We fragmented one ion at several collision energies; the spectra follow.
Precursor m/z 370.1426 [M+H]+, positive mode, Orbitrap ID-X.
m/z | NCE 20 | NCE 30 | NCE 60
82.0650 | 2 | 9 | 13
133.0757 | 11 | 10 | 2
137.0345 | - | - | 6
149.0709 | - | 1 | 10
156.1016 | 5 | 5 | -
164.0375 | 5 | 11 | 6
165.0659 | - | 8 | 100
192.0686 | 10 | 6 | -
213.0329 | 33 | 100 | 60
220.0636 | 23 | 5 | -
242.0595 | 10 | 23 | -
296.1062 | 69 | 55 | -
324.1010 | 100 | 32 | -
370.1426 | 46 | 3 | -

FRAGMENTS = 324.1010 C14H18N3O4S+, 296.1062 C13H18N3O3S+, 242.0595 C9H12N3O3S+, 220.0636 C8H14NO4S+, 213.0329 C8H9N2O3S+, 164.0375 C5H10NO3S+, 133.0757 C8H9N2+, 82.0650 C5H8N+
FORMULA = C16H23N3O5S
SMILES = CCOC(=O)C1CCN(S(=O)(=O)c2cc3n(c2)CCCNC3=O)CC1
NAME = ETHYL 1-({1-OXO-1H,2H,3H,4H,5H-PYRROLO[1,2-A][1,4]DIAZEPIN-8-YL}SULFONYL)PIPERIDINE-4-CARBOXYLATE
